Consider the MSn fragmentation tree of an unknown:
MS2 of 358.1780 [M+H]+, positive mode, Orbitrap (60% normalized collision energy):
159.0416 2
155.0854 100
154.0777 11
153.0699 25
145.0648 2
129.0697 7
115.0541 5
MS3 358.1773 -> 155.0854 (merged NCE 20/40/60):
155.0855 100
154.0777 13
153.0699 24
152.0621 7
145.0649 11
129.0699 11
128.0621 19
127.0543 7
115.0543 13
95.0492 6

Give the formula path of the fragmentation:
C22H23F3N+ -(C10H12F3N)-> C12H11+
1. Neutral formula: C22H22F3N
2. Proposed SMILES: CC(NCCCc1cccc(C(F)(F)F)c1)c1cccc2ccccc12
3. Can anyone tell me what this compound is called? Cinacalcet
